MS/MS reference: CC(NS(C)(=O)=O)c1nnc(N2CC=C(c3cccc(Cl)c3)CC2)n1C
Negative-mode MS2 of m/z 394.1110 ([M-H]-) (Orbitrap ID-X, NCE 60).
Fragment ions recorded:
- m/z=40.006 intensity=6
- m/z=55.030 intensity=100
- m/z=63.962 intensity=20
- m/z=78.985 intensity=54
- m/z=93.996 intensity=19
- m/z=104.988 intensity=10
- m/z=120.012 intensity=68
